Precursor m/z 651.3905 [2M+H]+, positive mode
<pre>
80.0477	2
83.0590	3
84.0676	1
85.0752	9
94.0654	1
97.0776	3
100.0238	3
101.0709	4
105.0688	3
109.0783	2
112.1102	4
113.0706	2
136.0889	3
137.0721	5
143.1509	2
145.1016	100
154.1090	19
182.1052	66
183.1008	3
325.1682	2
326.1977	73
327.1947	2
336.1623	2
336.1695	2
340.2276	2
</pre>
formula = C18H23N5O
smiles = Cc1ccc2c(c1)C(n1cc(CN3CCNC(=O)C3)nn1)CCC2
instrument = Bruker timsTOF Pro 2
collision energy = stepped 20/40/60 eV
ccs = 252.1
